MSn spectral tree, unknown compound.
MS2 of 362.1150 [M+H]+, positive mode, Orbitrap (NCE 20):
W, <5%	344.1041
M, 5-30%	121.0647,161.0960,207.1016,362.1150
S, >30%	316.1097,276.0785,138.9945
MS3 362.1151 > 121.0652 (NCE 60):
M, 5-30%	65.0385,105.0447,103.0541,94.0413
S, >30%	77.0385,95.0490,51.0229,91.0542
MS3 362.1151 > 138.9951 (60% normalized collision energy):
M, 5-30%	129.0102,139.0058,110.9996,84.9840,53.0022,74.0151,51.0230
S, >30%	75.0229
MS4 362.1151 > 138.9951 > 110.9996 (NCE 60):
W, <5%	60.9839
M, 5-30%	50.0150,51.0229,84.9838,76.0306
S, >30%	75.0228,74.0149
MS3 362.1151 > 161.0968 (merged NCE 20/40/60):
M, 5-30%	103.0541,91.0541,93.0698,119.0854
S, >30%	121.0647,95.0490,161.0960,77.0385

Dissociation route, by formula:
C19H21ClNO4+ -(C11H12ClNO3)-> C8H9O+
C19H21ClNO4+ -(C12H17NO3)-> C7H4ClO+ -(CO)-> C6H4Cl+
C19H21ClNO4+ -(C8H8ClNO3)-> C11H13O+
FORMULA: C19H20ClNO4
CLASS: Benzene and substituted derivatives / Phenoxyacetic acid derivatives
NAME: bezafibrate
SMILES: CC(C)(Oc1ccc(CCNC(=O)c2ccc(Cl)cc2)cc1)C(=O)O
